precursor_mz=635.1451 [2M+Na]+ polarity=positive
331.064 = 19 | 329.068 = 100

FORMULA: C15H15ClN2O3
INSTRUMENT: Bruker timsTOF Pro 2
COLLISION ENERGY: stepped 20/40/60 eV
CCS: 233.1
